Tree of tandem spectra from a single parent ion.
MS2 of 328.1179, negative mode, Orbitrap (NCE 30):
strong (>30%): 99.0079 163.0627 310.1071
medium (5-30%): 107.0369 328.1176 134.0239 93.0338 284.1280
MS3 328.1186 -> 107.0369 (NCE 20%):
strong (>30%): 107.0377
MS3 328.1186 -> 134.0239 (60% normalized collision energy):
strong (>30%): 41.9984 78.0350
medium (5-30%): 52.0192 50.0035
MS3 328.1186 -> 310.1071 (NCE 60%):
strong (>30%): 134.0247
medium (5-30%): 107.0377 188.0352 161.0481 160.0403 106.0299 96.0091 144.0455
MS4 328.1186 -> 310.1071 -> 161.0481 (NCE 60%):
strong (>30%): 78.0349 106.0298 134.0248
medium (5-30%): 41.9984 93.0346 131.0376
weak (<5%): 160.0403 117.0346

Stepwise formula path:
C18H18NO5- -(C12H13O4)-> C6H5NO-
C18H18NO5- -(C11H14O3)-> C7H4NO2-
C18H18NO5- -(H2O)-> C18H16NO4- -(C9H9O2)-> C9H7NO2-
Adduct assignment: [M-H]-
Elemental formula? C18H19NO5
Which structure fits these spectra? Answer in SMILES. O=C(O)CCC(=O)Nc1ccc(OCCOc2ccccc2)cc1
What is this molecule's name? 4-oxo-4-[4-(2-phenoxyethoxy)anilino]butanoic acid
